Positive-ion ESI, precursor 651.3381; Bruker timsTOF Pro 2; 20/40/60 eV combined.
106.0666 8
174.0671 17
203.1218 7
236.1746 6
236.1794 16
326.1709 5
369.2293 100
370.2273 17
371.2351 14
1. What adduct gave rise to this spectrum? [2M+H]+
2. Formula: C16H19N7O
3. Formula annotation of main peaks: 326.1709 C16H20N7O+, 174.0671 C9H8N3O+
4. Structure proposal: Cc1nn(C)c2ncc(C(=O)N3CCCCC3c3nc[nH]n3)cc12
